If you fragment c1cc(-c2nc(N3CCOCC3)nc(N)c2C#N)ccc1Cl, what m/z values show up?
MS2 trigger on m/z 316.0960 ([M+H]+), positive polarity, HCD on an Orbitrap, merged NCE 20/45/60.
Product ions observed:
**BIG PEAKS** 272.070; 316.096
**MID-SIZE PEAKS** 69.045; 204.032; 229.028
**SMALL PEAKS** 44.049; 67.029; 92.024; 138.010; 205.016; 231.043; 245.059
